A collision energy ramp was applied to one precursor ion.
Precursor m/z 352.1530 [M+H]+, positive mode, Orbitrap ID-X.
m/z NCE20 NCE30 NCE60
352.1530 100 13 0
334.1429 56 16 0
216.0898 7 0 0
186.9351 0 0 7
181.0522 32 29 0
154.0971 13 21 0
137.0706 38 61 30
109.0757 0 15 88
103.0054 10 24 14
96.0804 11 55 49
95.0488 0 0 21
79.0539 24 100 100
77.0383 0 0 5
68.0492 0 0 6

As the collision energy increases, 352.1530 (C16H23ClN5O2+) gives way to 79.0539 (C6H7+) as the dominant ion.
Question: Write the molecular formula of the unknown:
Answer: C16H22ClN5O2
Question: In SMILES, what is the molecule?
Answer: Cc1cc(CC(=O)NC2CC(Cn3cc(Cl)cn3)CC2O)n(C)n1
